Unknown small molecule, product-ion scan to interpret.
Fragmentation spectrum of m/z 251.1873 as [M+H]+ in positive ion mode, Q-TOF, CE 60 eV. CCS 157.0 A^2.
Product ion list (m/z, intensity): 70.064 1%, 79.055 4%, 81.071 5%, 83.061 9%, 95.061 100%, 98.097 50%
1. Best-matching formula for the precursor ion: C13H23N4O+
2. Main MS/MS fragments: 98.097 C6H12N+, 95.061 C5H7N2+, 83.061 C4H7N2+
3. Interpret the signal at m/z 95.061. C5H7N2+
4. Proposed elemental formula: C13H22N4O
5. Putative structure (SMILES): CN(Cc1nccn1C)C(=O)C1CCCCCN1
